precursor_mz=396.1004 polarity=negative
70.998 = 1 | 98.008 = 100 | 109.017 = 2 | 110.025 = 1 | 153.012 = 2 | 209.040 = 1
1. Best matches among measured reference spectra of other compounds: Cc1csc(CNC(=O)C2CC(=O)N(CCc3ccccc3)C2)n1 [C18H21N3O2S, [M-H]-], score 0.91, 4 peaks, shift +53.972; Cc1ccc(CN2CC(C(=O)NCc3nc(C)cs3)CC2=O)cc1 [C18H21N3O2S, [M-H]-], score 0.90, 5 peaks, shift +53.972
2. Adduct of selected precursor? [M-H]-
3. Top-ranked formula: C18H18F3N3O2S
4. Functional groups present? amide, lactam, benzene ring, thiazole, trifluoromethyl
5. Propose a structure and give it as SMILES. c1(CNC(=O)C2CC(=O)N(Cc3cccc(C(F)(F)F)c3)C2)nc(C)cs1
6. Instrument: Bruker timsTOF Pro 2
7. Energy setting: 60 eV
8. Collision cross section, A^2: 193.2
